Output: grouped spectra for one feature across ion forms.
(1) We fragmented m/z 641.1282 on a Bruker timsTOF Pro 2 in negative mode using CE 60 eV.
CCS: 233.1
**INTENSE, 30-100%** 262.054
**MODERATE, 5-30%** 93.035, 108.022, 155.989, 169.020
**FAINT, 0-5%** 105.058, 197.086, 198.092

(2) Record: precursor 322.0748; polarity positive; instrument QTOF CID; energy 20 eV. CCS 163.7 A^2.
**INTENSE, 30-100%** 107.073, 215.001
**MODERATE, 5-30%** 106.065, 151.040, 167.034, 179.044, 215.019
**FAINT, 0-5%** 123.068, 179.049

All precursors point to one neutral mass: 321.0677 from 641.1282 as [2M-H]-; 321.0675 from 322.0748 as [M+H]+.
Formula: C15H15NO5S
Fragments: from the [M+H]+ precursor, 215.001 C8H7O5S+; 151.040 C8H7O3+; 107.073 C7H9N+; 106.065 C7H8N+
Smiles: Cc1cccc(NS(=O)(=O)c2ccc(OCC(=O)O)cc2)c1
